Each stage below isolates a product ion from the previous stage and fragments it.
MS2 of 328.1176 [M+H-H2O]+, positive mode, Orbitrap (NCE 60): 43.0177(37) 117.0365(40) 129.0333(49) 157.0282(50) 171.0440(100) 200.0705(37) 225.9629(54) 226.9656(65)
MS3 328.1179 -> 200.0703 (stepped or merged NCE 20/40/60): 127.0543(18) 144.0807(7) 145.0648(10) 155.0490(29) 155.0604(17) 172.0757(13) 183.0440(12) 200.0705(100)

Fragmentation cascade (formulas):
C18H18NO5+ -(C6H8O3)-> C12H10NO2+
{"formula": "C18H19NO6", "smiles": "C1COC(COC(=O)C2=C(C)NC3(O)c4ccccc4C(=O)C23O)C1"}
